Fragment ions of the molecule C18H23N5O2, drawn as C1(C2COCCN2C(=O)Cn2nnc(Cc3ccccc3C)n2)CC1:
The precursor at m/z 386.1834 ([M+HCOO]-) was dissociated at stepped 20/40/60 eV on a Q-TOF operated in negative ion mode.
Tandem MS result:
strong (>30%): 130.066 340.178 [C18H22N5O2-]
medium (5-30%): 72.009 126.091 [C7H12NO-]
